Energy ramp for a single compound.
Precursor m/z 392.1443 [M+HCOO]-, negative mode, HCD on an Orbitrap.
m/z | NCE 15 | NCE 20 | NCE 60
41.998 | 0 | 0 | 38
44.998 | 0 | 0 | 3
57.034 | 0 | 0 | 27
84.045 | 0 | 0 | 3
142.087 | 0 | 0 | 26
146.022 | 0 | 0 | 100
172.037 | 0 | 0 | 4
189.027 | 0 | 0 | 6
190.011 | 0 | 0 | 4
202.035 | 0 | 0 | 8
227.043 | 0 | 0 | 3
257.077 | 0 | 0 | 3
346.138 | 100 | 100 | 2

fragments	346.138 C15H19F3N3O3-, 142.087 C7H12NO2-, 57.034 C3H5O-, 41.998 CNO-
formula	C15H20F3N3O3
smiles	CC1COCC(CO)(CNC(=O)c2ccnc(C(F)(F)F)c2)N1C
